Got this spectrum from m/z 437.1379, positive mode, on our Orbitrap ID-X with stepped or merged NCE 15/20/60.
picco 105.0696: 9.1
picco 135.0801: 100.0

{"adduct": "[M+H]+", "neutral_mass": "436.1302", "formula": "C23H21ClN4O3", "smiles": "COc1ccc(C(C)NC(=O)Cn2cccc2-c2nc(-c3cccc(Cl)c3)no2)cc1"}
